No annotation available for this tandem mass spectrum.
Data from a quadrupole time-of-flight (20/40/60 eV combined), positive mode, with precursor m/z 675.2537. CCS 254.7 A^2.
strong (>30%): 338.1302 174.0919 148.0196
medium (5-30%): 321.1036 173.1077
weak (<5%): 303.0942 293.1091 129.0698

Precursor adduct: [2M+H]+
Proposed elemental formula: C19H16FN3O2
Please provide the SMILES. N#Cc1cc(C(=O)NC2CCC(=O)NC2c2ccccc2)ccc1F
